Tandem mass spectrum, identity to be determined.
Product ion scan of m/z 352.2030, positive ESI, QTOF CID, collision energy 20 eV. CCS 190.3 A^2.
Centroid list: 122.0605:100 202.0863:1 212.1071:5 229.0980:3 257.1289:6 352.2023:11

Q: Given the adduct [M+H]+, what is the neutral mass? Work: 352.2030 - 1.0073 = 351.1957 Da.
Formula: C21H25N3O2, +3.0 ppm, RDBE 11 (one of 32 candidates at 10 ppm).
Main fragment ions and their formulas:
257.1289 C15H17N2O2+, loss of C6H9N
229.0980 C13H13N2O2+, loss of C8H13N
212.1071 C14H14NO+, loss of C7H12N2O
122.0605 C7H8NO+, loss of C14H18N2O
Which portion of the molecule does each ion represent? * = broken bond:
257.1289 *C(=O)N1CCC(c2c[nH]c3ccc(OC)cc23)CC1
212.1071 *CCC(CC*)c1c[nH]c2ccc(OC)cc12
122.0605 *C(=O)c1c(C)ccn1C
Matched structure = 3-[1-(1,3-dimethyl-1H-pyrrole-2-carbonyl)piperidin-4-yl]-5-methoxy-1H-indole, C21H25N3O2, COc1ccc2[nH]cc(C3CCN(C(=O)c4c(C)ccn4C)CC3)c2c1
